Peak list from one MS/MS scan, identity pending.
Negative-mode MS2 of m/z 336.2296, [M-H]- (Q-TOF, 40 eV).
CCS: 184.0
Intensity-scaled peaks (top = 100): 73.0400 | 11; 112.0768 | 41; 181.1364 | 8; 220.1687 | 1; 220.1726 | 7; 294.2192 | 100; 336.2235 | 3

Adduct [M-H]- -> M = 336.2296 + 1.0073 = 337.2369 Da
Accurate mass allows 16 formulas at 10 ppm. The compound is C18H31N3O3 (+1.0 ppm, 5 rings plus double bonds).
Interpreting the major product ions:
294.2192 C16H28N3O2-, loss of ketene (C2H2O)
220.1726 C14H22NO-, loss of C4H8N2O2
181.1364 C10H17N2O-, loss of C8H13NO2
112.0768 C6H10NO-, loss of C12H20N2O2
73.0400 C2H5N2O-, loss of C16H25NO2
Annotation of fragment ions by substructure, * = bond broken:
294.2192 *NCC(=O)NCC1CCC(CNC(=O)C2(C)CCC2)CC1
220.1726 *CC1CCC(CNC(=O)C2(C)CCC2)CC1
112.0768 *NC(=O)C1(C)CCC1
73.0400 *NCC(=O)N*
Identified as CC(=O)NCC(=O)NCC1CCC(CNC(=O)C2(C)CCC2)CC1 (molecular formula C18H31N3O3).
